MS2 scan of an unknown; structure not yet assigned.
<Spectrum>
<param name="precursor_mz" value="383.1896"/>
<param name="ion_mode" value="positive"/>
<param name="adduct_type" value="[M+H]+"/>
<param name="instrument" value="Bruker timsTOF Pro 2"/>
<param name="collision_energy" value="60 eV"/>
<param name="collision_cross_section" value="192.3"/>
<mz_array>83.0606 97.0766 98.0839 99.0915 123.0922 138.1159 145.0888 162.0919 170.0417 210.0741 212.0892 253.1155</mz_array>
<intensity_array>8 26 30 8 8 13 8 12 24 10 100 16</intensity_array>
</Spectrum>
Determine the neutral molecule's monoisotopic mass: 382.1816. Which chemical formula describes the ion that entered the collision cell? C18H25F2N4O3+. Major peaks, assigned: 212.0892 C11H12F2NO+, 98.0839 C5H10N2+, 97.0766 C5H9N2+. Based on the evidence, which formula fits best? C18H24F2N4O3. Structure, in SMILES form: C(N)(=O)CN1CCN(C2CCCN(c3ccc(OC(F)F)cc3)C2=O)CC1. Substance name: 2-(4-{1-[4-(difluoromethoxy)phenyl]-2-oxopiperidin-3-yl}piperazin-1-yl)acetamide.
